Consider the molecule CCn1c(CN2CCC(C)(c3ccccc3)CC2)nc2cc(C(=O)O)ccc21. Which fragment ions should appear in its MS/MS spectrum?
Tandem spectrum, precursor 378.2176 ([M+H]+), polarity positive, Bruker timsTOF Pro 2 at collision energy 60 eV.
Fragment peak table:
strong (>30%): 91.055 [C7H7+] 188.144 [C13H18N+]
medium (5-30%): 117.071 [C9H9+] 131.086 [C10H11+]
weak (<5%): 105.070 [C8H9+] 115.055 [C9H7+]
